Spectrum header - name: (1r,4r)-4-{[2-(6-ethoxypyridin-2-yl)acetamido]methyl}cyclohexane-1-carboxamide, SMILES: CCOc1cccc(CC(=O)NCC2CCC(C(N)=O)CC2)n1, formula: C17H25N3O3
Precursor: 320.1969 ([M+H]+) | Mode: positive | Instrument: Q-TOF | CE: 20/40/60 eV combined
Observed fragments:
MAJOR [>30%]: 136.076 [C8H10NO+]; 320.198 [C17H26N3O3+] | MODERATE [5-30%]: 80.050 [C5H6N+]; 95.086 [C7H11+]; 108.045 [C6H6NO+]; 164.072 [C9H10NO2+]; 275.176 [C16H23N2O2+]; 303.171 [C17H23N2O3+]
